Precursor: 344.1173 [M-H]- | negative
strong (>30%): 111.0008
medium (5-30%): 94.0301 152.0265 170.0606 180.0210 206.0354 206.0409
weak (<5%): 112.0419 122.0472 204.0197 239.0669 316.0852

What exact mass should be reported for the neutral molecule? 345.1244. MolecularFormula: C18H20ClN3O2. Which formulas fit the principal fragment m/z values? 316.0852 C16H15ClN3O2-; 170.0606 C11H8NO-; 152.0265 C8H7ClN-; 111.0008 C6H4Cl-; 94.0301 C5H4NO-. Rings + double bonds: 10. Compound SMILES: c1cc(Cl)ccc1C1(NC(=O)CCc2nc(C3CC3)no2)CCC1. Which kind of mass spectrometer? Bruker timsTOF Pro 2. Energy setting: 40 eV. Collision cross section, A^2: 189.0.
